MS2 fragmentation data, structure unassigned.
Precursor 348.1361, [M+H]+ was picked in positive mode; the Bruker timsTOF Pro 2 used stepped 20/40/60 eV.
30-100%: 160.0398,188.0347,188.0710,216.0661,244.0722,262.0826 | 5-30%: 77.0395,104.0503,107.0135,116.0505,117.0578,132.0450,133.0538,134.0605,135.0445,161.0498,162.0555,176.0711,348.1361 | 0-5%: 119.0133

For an [M+H]+ ion, the uncharged species has mass 348.1361 - 1.0073 = 347.1288 Da.
74 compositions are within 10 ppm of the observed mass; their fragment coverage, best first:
C10H18FN9O2S 0.0 ppm, 100%
C17H18FN3O4 +2.0 ppm, 100%
C15H20F3N3OS +2.6 ppm, 100%
Tie-break: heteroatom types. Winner C17H18FN3O4 (+2.0 ppm, RDBE 10); runner-up C10H18FN9O2S needs more element kinds.
Top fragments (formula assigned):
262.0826 C12H12N3O4+, loss of C5H7F
244.0722 C12H10N3O3+, loss of C5H9FO
135.0445 C8H7O2+, loss of C9H12FN3O2
Note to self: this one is Cc1c(C(=O)OCC2CC(F)C2)nnn1-c1ccc2c(c1)OCCO2, C17H18FN3O4.
